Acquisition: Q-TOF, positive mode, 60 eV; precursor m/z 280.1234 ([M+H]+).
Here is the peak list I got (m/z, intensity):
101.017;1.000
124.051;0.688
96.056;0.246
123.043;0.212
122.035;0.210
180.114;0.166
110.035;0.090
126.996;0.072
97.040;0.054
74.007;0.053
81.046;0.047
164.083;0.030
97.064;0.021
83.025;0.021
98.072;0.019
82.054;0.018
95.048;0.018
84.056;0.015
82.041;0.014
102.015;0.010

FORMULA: C12H17N5OS
SMILES: c1cnc(NC(=O)Nc2cc(CC(C)(C)C)[nH]n2)s1
